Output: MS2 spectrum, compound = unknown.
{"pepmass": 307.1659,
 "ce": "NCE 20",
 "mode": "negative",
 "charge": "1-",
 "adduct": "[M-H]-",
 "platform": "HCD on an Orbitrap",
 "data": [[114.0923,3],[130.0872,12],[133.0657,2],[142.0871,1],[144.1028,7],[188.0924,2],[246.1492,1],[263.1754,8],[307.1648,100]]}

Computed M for [M-H]-: 307.1659 + 1.0073 = 308.1732
For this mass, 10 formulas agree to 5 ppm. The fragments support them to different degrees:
C11H25ClN6O2 +1.4 ppm, 89%
C16H24N2O4 -1.4 ppm, 100%
C10H25N6O3P +2.0 ppm, 89%
C9H21FN8O3 +3.6 ppm, 85%
C9H24N8O2S -3.6 ppm, 63%
The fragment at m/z 188.0924 argues against C11H25ClN6O2, since only C16H24N2O4 gives a fit, namely C8H14NO4-.
Chosen: C16H24N2O4. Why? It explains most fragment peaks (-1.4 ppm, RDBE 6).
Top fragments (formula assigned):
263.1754 C15H23N2O2-, loss of carbon dioxide (CO2)
144.1028 C7H14NO2-, loss of C9H9NO2
130.0872 C6H12NO2-, loss of C10H11NO2
114.0923 C6H12NO-, loss of C10H11NO3
Bond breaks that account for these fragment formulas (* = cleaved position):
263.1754 *C(CC(C)C)NC(=O)C(O)C(N)Cc1ccccc1
144.1028 *C(CC(C)C)NC(=O)C(*)O
130.0872 *NC(CC(C)C)C(=O)O
Result: Bestatin | C16H24N2O4 | OC(C(=O)NC(CC(C)C)C(=O)O)C(N)Cc1ccccc1
Chemical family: Hybrid peptides
Which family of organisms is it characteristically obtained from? Streptomycetaceae
